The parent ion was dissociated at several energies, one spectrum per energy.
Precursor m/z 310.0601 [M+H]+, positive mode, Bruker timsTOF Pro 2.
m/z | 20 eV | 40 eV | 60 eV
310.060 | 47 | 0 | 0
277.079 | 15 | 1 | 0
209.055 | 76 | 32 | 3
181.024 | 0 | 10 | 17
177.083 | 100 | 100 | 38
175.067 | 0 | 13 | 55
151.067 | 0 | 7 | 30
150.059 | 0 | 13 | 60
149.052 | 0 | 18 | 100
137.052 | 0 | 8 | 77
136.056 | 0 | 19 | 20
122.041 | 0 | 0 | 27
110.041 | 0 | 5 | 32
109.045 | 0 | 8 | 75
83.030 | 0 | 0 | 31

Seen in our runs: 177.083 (C10H10FN2+) tops the low-energy scan, 149.052 (C8H6FN2+) tops the high-energy scan.
What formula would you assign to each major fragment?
209.055 C10H10FN2S+; 181.024 C8H6FN2S+; 177.083 C10H10FN2+; 175.067 C10H8FN2+; 151.067 C8H8FN2+; 150.059 C8H7FN2+; 149.052 C8H6FN2+; 137.052 C7H6FN2+
What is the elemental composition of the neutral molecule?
C12H12FN5S2
Annotation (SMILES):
CCn1c(CSc2nnc(N)s2)nc2c(F)cccc21
